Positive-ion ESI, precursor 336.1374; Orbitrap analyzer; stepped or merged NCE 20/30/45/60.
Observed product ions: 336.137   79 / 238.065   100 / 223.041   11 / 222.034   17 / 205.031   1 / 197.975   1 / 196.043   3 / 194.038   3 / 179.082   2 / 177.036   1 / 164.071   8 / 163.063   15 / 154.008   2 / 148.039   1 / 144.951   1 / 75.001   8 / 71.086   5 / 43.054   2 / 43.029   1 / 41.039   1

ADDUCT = [M+H]+
FORMULA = C16H21N3O3S
SMILES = CCC(CC)C(=O)Nc1nnc(-c2ccc(OC)c(OC)c2)s1
NAME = N-[5-(3,4-dimethoxyphenyl)-1,3,4-thiadiazol-2-yl]-2-ethylbutanamide
